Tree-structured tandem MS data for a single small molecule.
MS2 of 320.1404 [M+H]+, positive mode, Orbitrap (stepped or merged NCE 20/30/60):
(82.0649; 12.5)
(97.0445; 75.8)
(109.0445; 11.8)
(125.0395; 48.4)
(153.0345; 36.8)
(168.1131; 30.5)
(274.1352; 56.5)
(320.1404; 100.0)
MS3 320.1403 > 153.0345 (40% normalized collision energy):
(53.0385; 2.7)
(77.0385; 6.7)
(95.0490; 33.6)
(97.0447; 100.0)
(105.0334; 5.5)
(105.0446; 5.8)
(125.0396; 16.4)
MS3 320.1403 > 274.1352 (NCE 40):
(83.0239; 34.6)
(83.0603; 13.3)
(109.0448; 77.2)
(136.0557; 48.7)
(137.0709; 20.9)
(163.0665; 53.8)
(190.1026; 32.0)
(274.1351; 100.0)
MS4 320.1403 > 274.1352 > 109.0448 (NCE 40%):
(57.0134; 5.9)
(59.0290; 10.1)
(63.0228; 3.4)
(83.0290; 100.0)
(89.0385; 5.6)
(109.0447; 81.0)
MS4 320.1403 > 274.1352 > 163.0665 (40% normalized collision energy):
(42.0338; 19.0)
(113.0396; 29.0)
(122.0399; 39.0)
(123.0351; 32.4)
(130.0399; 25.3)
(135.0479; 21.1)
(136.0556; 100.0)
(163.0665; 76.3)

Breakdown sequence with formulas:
C16H19FN3O3+ -(C8H13N3O)-> C8H6FO2+
C16H19FN3O3+ -(CH2O2)-> C15H17FN3O+ -(C8H11N3O)-> C7H6F+
1. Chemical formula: C16H18FN3O3
2. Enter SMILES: Cc1noc(C2CCN(C(C(=O)O)c3ccccc3F)CC2)n1
